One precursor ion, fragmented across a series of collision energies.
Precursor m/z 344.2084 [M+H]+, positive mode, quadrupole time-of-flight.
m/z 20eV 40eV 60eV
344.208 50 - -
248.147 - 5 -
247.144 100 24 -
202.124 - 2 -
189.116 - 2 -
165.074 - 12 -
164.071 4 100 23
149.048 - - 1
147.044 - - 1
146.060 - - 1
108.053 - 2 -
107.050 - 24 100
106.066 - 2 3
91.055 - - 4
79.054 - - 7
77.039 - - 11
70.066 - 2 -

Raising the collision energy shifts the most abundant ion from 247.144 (C14H19N2O2+) to 107.050 (C7H7O+).
FRAGMENTS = 247.144 C14H19N2O2+; 164.071 C9H10NO2+; 107.050 C7H7O+; 77.039 C6H5+
FORMULA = C18H25N5O2
SMILES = Cc1nc(C)n(CC2CCCN2Cc2cccc(OCC(N)=O)c2)n1
NAME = 2-[3-({2-[(3,5-dimethyl-1H-1,2,4-triazol-1-yl)methyl]pyrrolidin-1-yl}methyl)phenoxy]acetamide
